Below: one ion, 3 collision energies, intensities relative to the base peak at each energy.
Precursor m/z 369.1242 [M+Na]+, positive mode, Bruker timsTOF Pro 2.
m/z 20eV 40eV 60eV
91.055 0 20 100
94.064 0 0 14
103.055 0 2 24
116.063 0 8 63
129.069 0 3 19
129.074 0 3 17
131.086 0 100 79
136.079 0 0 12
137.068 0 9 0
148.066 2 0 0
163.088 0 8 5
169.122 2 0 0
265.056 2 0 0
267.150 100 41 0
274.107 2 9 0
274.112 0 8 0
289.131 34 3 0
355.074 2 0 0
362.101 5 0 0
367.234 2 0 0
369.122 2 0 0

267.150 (C17H19N2O+) is most intense at low collision energy but is overtaken by 91.055 (C7H7+) at high collision energy.
Major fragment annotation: 289.131 C17H18N2NaO+, 267.150 C17H19N2O+, 131.086 C10H11+, 129.069 C10H9+, 116.063 C9H8+, 103.055 C8H7+, 94.064 C6H8N+, 91.055 C7H7+. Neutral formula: C18H22N2O3S. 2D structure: COc1cc(NC2CC(c3ccccc3)C2)ccc1NS(C)(=O)=O.
